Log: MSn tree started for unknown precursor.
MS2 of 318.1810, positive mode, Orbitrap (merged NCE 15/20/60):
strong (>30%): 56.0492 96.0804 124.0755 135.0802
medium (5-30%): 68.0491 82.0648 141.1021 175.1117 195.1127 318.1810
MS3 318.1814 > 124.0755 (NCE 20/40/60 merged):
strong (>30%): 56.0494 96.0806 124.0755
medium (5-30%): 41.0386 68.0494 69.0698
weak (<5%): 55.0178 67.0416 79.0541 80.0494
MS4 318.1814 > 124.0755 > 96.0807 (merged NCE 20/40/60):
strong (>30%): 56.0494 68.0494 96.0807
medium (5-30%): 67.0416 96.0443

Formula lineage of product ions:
C17H24N3O3+ -(C10H14N2O2)-> C7H10NO+ -(CO)-> C6H10N+
{"adduct": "[M+H]+", "formula": "C17H23N3O3", "smiles": "COc1cc(C)cc(CNC(=O)NC2CC(=O)N(C3CC3)C2)c1"}
